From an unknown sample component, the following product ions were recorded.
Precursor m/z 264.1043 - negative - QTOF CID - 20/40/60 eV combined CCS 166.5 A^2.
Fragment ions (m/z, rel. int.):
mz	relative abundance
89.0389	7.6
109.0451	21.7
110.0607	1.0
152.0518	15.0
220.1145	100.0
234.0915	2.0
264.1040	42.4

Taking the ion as [M-H]-, the neutral mass is 264.1043 + 1.0073 = 265.1116 Da.
Candidate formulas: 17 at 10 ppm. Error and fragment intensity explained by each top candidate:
C14H16FNO3 +0.6 ppm, 100%
C8H17FN5O2P +4.5 ppm, 100%
C7H13F2N7O2 +6.4 ppm, 100%
The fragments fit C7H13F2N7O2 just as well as C14H16FNO3, but the true formula is C14H16FNO3 (+0.6 ppm, RDBE 7).
Going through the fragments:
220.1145 C13H15FNO-, loss of carbon dioxide (CO2)
152.0518 C8H7FNO-, loss of C6H8O2
109.0451 C7H6F-, loss of C7H9NO3
89.0389 C7H5-, loss of C7H10FNO3
Portions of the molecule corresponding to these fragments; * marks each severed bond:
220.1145 *C1(C)CCN(C(=O)c2ccc(C)c(F)c2)C1
152.0518 *N(*)C(=O)c1ccc(C)c(F)c1
109.0451 *c1ccc(C)c(F)c1
89.0389 *c1ccc(C)c(*)c1
Annotation: C1(C)(C(=O)O)CCN(C(=O)c2ccc(C)c(F)c2)C1, C14H16FNO3
